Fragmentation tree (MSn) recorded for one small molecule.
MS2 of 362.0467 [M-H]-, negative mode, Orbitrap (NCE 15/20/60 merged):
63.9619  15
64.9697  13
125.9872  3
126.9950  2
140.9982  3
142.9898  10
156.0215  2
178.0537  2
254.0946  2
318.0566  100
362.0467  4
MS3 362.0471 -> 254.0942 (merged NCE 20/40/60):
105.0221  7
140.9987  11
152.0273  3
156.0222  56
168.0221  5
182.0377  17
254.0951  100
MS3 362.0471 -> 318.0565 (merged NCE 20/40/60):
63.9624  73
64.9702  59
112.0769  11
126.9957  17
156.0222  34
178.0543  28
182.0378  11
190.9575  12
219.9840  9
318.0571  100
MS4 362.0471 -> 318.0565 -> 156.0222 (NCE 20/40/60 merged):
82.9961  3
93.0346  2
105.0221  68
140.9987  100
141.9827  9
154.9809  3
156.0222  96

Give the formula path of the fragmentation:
C14H17ClNO6S- -(CO2)-> C13H17ClNO4S-
1. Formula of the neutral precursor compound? C14H18ClNO6S
2. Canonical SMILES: COc1cc(S(=O)(=O)NC(C)C2CCOC2)c(Cl)cc1C(=O)O
